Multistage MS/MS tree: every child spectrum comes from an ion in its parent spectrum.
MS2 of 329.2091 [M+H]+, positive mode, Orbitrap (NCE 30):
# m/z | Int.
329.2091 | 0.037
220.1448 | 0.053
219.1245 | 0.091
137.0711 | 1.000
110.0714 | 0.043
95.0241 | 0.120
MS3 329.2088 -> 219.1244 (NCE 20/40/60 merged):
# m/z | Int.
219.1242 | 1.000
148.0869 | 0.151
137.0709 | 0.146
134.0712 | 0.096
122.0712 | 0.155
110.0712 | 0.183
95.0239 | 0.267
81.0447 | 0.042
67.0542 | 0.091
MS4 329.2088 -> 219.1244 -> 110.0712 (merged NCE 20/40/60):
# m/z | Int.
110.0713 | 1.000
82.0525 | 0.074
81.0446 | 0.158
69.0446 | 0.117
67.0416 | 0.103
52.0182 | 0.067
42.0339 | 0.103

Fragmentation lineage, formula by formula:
C17H25N6O+ -(C6H10N2)-> C11H15N4O+ -(C6H7NO)-> C5H8N3+
From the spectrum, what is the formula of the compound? C17H24N6O. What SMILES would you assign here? CC(C)n1cc(C(=O)N2CCC(N(C)c3cccnn3)CC2)cn1.
